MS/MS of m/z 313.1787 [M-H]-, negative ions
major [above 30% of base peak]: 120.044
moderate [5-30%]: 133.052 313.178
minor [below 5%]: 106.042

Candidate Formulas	C18H25F3O (+0.7 ppm), C16H22N6O (+1.5 ppm), C15H26F4O2 (-2.9 ppm); 22 CHNOPSFCl formulas within 10 ppm
Formula	C16H22N6O
Smiles	c1c(C2OCCCC2CNc2[nH]nc(C)c2C#N)cnn1CC
Instrument	Bruker timsTOF Pro 2
Collision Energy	40 eV
Ccs	178.8
